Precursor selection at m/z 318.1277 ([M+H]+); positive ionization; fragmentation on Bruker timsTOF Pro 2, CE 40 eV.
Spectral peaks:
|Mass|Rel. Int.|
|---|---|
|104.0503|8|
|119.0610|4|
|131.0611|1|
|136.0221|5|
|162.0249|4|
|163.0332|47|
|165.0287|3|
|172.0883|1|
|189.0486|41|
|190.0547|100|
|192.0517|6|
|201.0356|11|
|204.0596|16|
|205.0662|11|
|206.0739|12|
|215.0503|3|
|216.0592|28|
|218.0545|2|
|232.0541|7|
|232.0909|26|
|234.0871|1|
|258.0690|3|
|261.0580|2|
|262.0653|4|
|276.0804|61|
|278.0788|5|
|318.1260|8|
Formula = C16H19N3O2S
Smiles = C(C=C)OC(C)C(=O)NC(C)c1nc(-c2ccncc2)cs1
